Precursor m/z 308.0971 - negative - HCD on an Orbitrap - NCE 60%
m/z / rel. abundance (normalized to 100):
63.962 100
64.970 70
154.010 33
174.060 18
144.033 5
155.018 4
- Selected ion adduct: [M-H]-
- Determine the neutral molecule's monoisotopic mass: 309.1035
- Give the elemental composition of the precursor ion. C15H18NO4S-
- Key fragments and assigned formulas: 154.010 C7H6O2S-, 64.970 HO2S-, 63.962 O2S-
- Loss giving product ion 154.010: C8H12NO2
- What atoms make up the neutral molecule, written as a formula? C15H19NO4S
- Unsaturation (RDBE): 7
- Structure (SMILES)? c1c(S(=O)(=O)N2CC(C)=CC(C)C2)ccc(C(=O)O)c1C
